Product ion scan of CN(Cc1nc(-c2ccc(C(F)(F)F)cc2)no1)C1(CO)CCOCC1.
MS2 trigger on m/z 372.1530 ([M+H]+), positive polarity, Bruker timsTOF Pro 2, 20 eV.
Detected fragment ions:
x = [97.065, 115.076, 158.118, 215.044, 258.085, 270.086, 372.153]
I = [129, 96, 333, 101, 999, 35, 170]
